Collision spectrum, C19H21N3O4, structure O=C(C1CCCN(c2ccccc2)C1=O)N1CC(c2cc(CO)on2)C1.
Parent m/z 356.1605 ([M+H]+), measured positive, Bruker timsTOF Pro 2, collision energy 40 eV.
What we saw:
```text
146.0972 → 1.00 [C10H12N+]
202.0868 → 0.41 [C12H12NO2+]
155.0820 → 0.27 [C7H11N2O2+]
106.0657 → 0.21 [C7H8N+]
126.0560 → 0.20 [C6H8NO2+]
132.0816 → 0.19 [C9H10N+]
83.0494 → 0.12 [C5H7O+]
81.0340 → 0.08 [C5H5O+]
```
Collision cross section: 187.9
